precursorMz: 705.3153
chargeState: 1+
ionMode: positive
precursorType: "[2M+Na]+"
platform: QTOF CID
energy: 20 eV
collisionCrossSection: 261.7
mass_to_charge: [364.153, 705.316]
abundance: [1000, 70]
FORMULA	C20H23NO4
FRAGMENTS	364.153 C20H23NNaO4+
